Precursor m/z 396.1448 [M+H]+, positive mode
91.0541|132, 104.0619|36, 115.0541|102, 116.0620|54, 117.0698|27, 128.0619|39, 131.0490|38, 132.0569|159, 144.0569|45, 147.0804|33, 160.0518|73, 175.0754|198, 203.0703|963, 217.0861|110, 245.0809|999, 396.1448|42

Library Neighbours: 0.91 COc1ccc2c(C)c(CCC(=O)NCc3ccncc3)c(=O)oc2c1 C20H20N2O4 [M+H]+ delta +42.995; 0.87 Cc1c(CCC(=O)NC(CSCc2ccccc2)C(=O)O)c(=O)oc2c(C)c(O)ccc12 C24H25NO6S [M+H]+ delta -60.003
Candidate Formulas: C17H24F3NO4S (-0.7 ppm), C22H21NO6 (+1.6 ppm), C14H19FN9O2P (-2.1 ppm), C20H26FNO2S2 (-3.5 ppm), C12H27FNO10P (+4.7 ppm); 68 CHNOPSFCl formulas within 5 ppm
Formula: C22H21NO6
Fragments: 245.0809 C14H13O4+; 203.0703 C12H11O3+; 175.0754 C11H11O2+; 132.0569 C9H8O+; 91.0541 C7H7+
Name: 2-[3-(7-METHOXY-4-METHYL-2-OXO-2H-CHROMEN-3-YL)PROPANAMIDO]-2-PHENYLACETIC ACID
Smiles: COc1ccc2c(C)c(CCC(=O)NC(C(=O)O)c3ccccc3)c(=O)oc2c1
Instrument: Orbitrap ID-X, MSn scans merged into one pseudo-MS2
Collision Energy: merged NCE 15/20/40/60
